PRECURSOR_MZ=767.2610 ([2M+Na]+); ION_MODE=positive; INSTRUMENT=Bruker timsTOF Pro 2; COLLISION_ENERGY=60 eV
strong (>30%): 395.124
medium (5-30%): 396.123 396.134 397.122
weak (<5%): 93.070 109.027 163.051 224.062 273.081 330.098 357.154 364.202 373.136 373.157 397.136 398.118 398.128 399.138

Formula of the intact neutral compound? C19H21ClN4O2
Which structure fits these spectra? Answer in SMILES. CNC(=O)c1ccc(C(=O)N2CCCN(c3ccccc3Cl)CC2)cn1
